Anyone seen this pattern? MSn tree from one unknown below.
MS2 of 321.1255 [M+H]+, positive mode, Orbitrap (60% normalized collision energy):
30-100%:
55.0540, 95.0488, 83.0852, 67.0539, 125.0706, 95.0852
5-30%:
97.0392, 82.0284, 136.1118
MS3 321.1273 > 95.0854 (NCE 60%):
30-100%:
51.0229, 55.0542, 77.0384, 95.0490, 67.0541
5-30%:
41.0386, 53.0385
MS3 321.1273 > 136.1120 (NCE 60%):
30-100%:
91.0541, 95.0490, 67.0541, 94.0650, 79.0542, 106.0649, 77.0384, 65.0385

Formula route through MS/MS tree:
C16H21N2O3S+ -(C7H7NO3S)-> C9H14N+
FORMULA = C16H20N2O3S
SMILES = Cc1c(C2CCCCC2)noc1NS(=O)(=O)c1ccccc1
